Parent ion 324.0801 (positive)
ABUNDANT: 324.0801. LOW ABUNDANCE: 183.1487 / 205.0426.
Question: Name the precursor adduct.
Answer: [M+H]+
Question: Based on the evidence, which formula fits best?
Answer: C17H13N3O2S
Question: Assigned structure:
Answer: c12nc(C)cc(C)c1c1[nH]c(=O)n(-c3ccccc3)c(=O)c1s2
Question: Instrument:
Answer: Orbitrap ID-X
Question: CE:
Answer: NCE 20%
